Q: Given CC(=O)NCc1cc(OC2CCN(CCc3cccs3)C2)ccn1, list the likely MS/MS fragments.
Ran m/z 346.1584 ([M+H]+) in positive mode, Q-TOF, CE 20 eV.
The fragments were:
s, over 30%	180.085; 248.140; 346.159
m, 5 to 30%	111.027; 167.082
w, up to 5%	137.043
